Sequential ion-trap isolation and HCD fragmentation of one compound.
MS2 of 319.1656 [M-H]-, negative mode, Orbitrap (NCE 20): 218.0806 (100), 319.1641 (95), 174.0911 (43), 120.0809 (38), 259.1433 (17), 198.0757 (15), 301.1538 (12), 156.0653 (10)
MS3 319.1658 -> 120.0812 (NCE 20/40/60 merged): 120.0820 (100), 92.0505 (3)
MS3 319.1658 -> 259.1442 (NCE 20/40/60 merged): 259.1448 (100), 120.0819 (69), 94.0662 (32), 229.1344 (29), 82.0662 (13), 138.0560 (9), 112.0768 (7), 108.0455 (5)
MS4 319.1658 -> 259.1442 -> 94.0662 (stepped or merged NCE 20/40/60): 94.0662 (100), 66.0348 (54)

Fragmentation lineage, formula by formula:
C17H23N2O4- -(C9H13NO4)-> C8H10N-
C17H23N2O4- -(C2H4O2)-> C15H19N2O2- -(C9H11NO2)-> C6H8N-
FORMULA	C17H24N2O4
SMILES	C(CC(=O)Nc1ccccc1CC)(NCC1CCCO1)C(=O)O
